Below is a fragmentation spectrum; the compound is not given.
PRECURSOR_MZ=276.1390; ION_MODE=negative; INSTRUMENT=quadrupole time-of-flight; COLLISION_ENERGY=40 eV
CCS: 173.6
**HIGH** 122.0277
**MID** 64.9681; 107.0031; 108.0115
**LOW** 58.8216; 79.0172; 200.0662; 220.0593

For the [M-H]- case the neutral comes to 276.1390 + 1.0073 = 277.1463 Da.
14 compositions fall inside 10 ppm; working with C11H23N3O3S (+1.0 ppm; RDBE 2).
Fragment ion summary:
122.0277 C3H8NO2S-, loss of C8H14N2O
108.0115 C2H6NO2S-, loss of C9H16N2O
107.0031 C2H5NO2S-, loss of C9H17N2O
Cleavage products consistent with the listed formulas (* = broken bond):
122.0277 *CS(=O)(=O)NCC
108.0115 *S(=O)(=O)NCC
107.0031 *S(=O)(=O)NCC
These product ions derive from CCNS(=O)(=O)CCNC(=O)N(C)CC1CCC1, molecular formula C11H23N3O3S.
